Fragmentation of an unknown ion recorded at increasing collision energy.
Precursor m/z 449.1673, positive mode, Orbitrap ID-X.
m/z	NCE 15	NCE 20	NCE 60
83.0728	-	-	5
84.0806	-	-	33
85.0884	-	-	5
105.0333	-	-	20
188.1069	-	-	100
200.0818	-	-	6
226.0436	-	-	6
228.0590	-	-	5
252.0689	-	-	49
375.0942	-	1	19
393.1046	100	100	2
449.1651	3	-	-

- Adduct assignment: [M+H]+
- MS2 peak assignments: 393.1046 C17H21N4O3S2+; 375.0942 C17H19N4O2S2+; 252.0689 C12H14NO3S+; 105.0333 C7H5O+; 84.0806 C5H10N+
- Which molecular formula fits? C21H28N4O3S2
- Report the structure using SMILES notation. CC(C)(C)n1nc2c(c1NC(=O)c1ccc(S(=O)(=O)N3CCCCC3)cc1)CSC2
